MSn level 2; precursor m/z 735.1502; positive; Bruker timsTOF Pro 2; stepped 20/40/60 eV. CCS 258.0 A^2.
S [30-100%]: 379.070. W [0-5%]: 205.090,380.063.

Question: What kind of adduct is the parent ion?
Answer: [2M+Na]+
Question: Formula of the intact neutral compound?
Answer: C16H15F3N2O2S
